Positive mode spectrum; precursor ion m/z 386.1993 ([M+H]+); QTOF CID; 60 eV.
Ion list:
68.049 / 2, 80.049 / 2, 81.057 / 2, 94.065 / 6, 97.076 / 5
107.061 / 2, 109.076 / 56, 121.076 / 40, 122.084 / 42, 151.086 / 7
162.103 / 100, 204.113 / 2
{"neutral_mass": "385.1914", "precursor_ion": "C20H25FN5O2+", "fragments": "162.103 C9H12N3+; 121.076 C7H9N2+; 109.076 C6H9N2+", "formula": "C20H24FN5O2", "rdbe": "11", "groups": "amide; nitrile; benzene ring; pyrazole; aryl fluoride", "smiles": "Cc1nn(CCC#N)c(C)c1CCC(=O)N(C)CC(=O)Nc1cccc(F)c1"}
